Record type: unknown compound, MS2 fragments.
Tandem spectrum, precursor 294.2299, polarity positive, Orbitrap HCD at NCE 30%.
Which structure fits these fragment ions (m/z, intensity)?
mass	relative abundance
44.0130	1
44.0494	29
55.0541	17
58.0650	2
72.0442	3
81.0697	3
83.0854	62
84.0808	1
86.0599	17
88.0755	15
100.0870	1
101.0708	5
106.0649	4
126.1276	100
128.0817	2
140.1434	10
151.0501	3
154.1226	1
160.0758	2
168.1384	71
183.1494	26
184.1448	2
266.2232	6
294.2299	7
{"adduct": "[M+H]+", "fragments": "168.1384 C10H18NO+; 126.1276 C8H16N+; 83.0854 C6H11+; 55.0541 C4H7+; 44.0494 C2H6N+", "formula": "C15H27N5O", "groups": "amide", "smiles": "CCN(C(=O)Cn1nnnc1C(C)(C)C)C1CCCCC1"}
